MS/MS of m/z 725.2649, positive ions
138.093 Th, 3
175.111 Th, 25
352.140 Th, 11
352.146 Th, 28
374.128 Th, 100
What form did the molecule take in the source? [2M+Na]+. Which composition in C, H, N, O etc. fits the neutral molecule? C20H18FN3O2. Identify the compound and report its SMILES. Cc1cc(F)c2nc(O)cc(C(=O)N(Cc3ccccn3)C3CC3)c2c1. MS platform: Bruker timsTOF Pro 2. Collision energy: 40 eV. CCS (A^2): 247.9.
